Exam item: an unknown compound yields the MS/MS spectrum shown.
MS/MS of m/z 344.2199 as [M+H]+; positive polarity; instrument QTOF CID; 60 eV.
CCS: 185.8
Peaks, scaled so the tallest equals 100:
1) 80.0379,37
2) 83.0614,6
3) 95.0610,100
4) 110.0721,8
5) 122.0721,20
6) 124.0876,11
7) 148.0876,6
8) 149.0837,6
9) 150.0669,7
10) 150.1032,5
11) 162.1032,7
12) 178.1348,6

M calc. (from [M+H]+): 344.2199 - 1.0073 = 343.2126 Da
The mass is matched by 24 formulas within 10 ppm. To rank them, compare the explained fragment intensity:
C17H25N7O +1.6 ppm, 100%
C14H26FN7O2 -1.7 ppm, 100%
C15H30N5O2P -3.2 ppm, 100%
C14H29N7OS -8.2 ppm, 100%
C17H30FN3OS +9.5 ppm, 100%
Equal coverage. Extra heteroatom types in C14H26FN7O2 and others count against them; C17H25N7O stands (+1.6 ppm, RDBE 9).
Here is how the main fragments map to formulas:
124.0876 C6H10N3+, loss of C11H16N4O
122.0721 C6H8N3+, loss of C11H18N4O
110.0721 C5H8N3+, loss of C12H18N4O
95.0610 C5H7N2+, loss of C12H19N5O
80.0379 C4H4N2+, loss of C13H22N5O
Which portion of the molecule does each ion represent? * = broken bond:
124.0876 *c1cnc(N(C)C)cn1
122.0721 *c1cnc(N(C)C)cn1
110.0721 *N(*)c1cc(C)nn1C
95.0610 *c1cc(C)nn1C
Identified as Cc1cc(N2CCCC(NC(=O)c3cnc(N(C)C)cn3)C2)n(C)n1 (molecular formula C17H25N7O).
